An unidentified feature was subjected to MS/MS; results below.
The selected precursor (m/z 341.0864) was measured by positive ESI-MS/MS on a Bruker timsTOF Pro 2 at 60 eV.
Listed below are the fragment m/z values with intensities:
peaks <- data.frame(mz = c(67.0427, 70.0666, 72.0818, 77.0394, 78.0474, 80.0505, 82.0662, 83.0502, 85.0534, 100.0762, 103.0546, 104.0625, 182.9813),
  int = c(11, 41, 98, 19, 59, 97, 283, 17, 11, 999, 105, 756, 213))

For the [M+H]+ case the neutral comes to 341.0864 - 1.0073 = 340.0791 Da.
Elemental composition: C15H21BrN2O2, +1.4 ppm, RDBE 6.
Candidate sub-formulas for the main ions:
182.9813 C8H8Br+, loss of C7H14N2O2
104.0625 C8H8+, loss of C7H14BrN2O2
103.0546 C8H7+, loss of C7H15BrN2O2
100.0762 C5H10NO+, loss of C10H12BrNO
82.0662 C5H8N+, loss of C10H14BrNO2
80.0505 C5H6N+, loss of C10H16BrNO2
78.0474 C6H6+, loss of C9H16BrN2O2
72.0818 C4H10N+, loss of C11H12BrNO2
70.0666 C4H8N+, loss of C11H14BrNO2
Parts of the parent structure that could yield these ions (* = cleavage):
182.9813 *CCc1ccc(Br)cc1
104.0625 *CCc1ccc(*)cc1
103.0546 *CCc1ccc(*)cc1
100.0762 *C1NCCOC1C
Taken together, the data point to CC1OCCNC1C(=O)N(C)CCc1ccc(Br)cc1 (C15H21BrN2O2).
